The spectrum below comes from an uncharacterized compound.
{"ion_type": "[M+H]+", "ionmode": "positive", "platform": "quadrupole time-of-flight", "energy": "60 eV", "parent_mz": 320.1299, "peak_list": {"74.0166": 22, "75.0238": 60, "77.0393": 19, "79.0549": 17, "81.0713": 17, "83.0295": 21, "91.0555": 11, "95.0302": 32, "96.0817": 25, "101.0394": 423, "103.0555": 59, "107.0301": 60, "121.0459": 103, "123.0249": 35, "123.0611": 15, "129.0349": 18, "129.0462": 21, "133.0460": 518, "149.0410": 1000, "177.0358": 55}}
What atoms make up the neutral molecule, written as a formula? C17H18FNO4. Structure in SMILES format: CC1CN(C(=O)C2=Cc3cc(F)ccc3OC2)CCC1C(=O)O. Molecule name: 1-(6-fluoro-2H-chromene-3-carbonyl)-3-methylpiperidine-4-carboxylic acid.
